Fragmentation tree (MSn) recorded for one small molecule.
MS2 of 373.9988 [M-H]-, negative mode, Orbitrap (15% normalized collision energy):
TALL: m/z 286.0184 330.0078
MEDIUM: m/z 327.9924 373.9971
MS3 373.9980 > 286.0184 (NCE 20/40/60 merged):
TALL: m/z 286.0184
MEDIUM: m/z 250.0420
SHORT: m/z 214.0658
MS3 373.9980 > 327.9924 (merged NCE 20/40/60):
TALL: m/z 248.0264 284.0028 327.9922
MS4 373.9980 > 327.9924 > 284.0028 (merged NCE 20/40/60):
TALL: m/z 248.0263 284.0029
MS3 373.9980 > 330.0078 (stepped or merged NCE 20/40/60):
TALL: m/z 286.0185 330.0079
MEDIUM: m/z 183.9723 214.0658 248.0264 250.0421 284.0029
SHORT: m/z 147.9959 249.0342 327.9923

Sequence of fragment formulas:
C18H10Cl2NO4- -(C2O4)-> C16H10Cl2N-
C18H10Cl2NO4- -(CH2O2)-> C17H8Cl2NO2- -(CO2)-> C16H8Cl2N-
C18H10Cl2NO4- -(CO2)-> C17H10Cl2NO2-
1. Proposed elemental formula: C18H11Cl2NO4
2. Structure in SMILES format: O=C(O)C(=Cc1c(C(=O)O)[nH]c2cc(Cl)cc(Cl)c12)c1ccccc1
